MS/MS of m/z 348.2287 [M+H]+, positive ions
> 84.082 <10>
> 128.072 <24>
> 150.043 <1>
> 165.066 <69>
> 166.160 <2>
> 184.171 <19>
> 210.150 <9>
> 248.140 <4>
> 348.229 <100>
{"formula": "C19H29N3O3", "fragments": "210.150 C12H20NO2+, 184.171 C11H22NO+, 165.066 C8H9N2O2+, 128.072 C6H10NO2+, 84.082 C5H10N+", "diagnostic_ions": "84.082 = tetrahydropyridinium (piperidine type)", "groups": "methoxy; urea; pyridine; piperidine", "smiles": "COc1ncc(C)cc1NC(=O)N1CCC(OCC2CCCC2)CC1", "instrument": "Bruker timsTOF Pro 2", "collision_energy": "20 eV", "ccs": "199.5"}
